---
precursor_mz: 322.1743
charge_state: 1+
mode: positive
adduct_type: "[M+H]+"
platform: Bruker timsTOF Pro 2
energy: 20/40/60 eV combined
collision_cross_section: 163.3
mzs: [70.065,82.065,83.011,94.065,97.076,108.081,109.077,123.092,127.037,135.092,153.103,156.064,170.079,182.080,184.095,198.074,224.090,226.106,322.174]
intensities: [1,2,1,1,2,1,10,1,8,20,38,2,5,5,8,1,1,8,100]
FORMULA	C14H22F3N3O2
GROUPS	tertiary amine; morpholine; pyrazole; trifluoromethyl
SMILES	Cc1cc(C)n(CC2CN(CCOCC(F)(F)F)CCO2)n1
